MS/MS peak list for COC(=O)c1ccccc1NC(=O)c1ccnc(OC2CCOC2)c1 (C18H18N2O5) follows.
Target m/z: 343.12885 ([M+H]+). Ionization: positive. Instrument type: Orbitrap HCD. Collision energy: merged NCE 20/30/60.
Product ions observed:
strong (>30%): 241.06073 273.08727
medium (5-30%): 71.04893 94.02833 122.02332 186.05469 213.06562 223.05011 311.10281 343.12878
weak (<5%): 41.03842 43.05410 146.02327 176.07031 185.07079 195.05490 281.09247
